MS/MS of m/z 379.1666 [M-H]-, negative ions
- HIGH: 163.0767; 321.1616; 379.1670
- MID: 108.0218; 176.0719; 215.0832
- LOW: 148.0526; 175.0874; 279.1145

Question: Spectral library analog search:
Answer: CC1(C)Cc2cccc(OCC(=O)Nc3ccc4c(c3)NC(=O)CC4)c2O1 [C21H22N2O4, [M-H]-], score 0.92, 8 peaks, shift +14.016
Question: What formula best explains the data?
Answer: C22H24N2O4
Question: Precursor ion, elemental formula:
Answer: C22H23N2O4-
Question: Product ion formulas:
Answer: 321.1616 C20H21N2O2-, 215.0832 C12H11N2O2-, 176.0719 C10H10NO2-, 163.0767 C10H11O2-, 148.0526 C9H8O2-, 108.0218 C6H4O2-
Question: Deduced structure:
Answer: CC1(C)Cc2cccc(OCC(=O)Nc3ccc4c(c3)CCCC(=O)N4)c2O1
Question: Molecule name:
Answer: 2-[(2,2-dimethyl-2,3-dihydro-1-benzofuran-7-yl)oxy]-N-(2-oxo-2,3,4,5-tetrahydro-1H-1-benzazepin-7-yl)acetamide
Question: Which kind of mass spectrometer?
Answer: Bruker timsTOF Pro 2
Question: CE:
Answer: 20/40/60 eV combined
Question: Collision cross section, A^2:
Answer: 203.6
